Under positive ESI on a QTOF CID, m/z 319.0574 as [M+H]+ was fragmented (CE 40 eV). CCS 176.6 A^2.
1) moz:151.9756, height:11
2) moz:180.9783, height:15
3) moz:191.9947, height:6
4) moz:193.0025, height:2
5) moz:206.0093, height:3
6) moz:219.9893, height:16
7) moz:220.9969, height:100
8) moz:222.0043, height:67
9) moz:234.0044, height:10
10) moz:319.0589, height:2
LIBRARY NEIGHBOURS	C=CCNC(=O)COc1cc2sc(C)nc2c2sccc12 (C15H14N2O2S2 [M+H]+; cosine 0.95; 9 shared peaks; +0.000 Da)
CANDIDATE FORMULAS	C15H14N2O2S2 (+1.4 ppm), C10H15ClN6S2 (+4.1 ppm), C9H8F2N6O5 (-7.2 ppm), C14H13ClF2O4 (+9.7 ppm); 87 CHNOPSFCl formulas within 10 ppm
FORMULA	C15H14N2O2S2
GROUPS	amide, benzene ring, thiophene, thiazole
SMILES	Cc1nc2c(cc(OCC(=O)NC3CC3)c3ccsc32)s1
